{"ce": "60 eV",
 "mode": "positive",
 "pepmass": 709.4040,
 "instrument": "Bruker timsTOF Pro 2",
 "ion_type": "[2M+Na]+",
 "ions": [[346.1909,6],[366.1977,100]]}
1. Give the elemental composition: C17H27F2N3O2
2. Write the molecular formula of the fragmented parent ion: C34H54F4N6NaO4+
